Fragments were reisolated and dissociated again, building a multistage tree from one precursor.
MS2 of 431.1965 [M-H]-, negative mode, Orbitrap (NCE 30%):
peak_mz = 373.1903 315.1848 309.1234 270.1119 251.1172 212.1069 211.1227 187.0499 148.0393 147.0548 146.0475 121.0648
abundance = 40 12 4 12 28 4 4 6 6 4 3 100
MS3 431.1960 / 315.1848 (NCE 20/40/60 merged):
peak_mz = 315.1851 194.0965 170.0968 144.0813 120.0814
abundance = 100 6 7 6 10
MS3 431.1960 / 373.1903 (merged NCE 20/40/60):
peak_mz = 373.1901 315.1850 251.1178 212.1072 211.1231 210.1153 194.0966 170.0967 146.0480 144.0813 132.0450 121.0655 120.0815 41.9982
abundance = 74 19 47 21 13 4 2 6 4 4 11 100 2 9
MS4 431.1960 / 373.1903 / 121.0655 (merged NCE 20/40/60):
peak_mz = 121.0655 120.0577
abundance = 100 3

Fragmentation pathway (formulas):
C26H27N2O4-, minus C2H2O2 gives C24H25N2O2-, minus C16H16N2O gives C8H9O-
Give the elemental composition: C26H28N2O4
Proposed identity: 2-(2,6-dimethylphenoxy)-N-(3-{[(2,6-dimethylphenoxy)acetyl]amino}phenyl)acetamide
Proposed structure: Cc1cccc(C)c1OCC(=O)Nc1cccc(NC(=O)COc2c(C)cccc2C)c1
